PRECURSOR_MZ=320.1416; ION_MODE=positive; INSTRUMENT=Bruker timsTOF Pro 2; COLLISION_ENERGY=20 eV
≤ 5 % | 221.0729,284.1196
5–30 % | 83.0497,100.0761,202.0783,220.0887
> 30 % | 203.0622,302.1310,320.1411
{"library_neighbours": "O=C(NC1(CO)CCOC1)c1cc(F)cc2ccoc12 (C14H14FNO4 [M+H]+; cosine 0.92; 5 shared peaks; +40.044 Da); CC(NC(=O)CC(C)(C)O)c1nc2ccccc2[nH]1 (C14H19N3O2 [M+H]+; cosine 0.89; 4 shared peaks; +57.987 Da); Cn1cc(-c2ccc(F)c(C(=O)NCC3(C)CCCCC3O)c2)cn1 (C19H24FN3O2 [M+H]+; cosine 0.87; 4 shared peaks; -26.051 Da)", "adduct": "[M+H]+", "neutral_mass": "319.1332", "candidate_formulas": "C16H18FN3O3 (+3.5 ppm), C14H20F3N3S (+4.1 ppm), C13H22ClF4NO (+5.4 ppm), C13H22FN3O3S (-7.1 ppm), C21H18FNO (-9.1 ppm); 44 CHNOPSFCl formulas within 10 ppm", "formula": "C16H18FN3O3", "fragments": "302.1310 C16H17FN3O2+; 220.0887 C11H11FN3O+; 203.0622 C11H8FN2O+", "smiles": "C1OCCC(NC(=O)c2cc(-c3ccc(F)cc3)n(C)n2)C1O"}
